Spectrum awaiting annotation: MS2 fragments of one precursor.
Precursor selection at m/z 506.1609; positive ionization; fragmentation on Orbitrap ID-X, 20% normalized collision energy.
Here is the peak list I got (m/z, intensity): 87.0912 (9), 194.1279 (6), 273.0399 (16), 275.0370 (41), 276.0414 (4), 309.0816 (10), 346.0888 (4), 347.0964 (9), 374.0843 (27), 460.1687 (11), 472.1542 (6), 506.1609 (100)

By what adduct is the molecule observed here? [M+H]+
Which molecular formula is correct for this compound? C21H24FN7O5S
Give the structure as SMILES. CC(C)c1noc(C2CCN(c3ncnc(Nc4ccc(S(C)(=O)=O)cc4F)c3[N+](=O)[O-])CC2)n1
